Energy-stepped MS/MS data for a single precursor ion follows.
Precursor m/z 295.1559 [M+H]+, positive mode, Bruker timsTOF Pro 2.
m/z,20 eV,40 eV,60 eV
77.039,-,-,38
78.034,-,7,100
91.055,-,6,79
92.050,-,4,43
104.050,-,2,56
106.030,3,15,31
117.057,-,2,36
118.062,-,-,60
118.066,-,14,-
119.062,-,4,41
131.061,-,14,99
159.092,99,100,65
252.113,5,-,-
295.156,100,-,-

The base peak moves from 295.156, C17H19N4O+, at the lowest energy to 78.034, C5H4N+, at the highest.
Which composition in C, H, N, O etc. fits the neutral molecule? C17H18N4O
Predicted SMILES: CCn1c(CN(C)C(=O)c2cccnc2)nc2ccccc21
What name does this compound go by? N-[(1-ethyl-1H-1,3-benzodiazol-2-yl)methyl]-N-methylpyridine-3-carboxamide
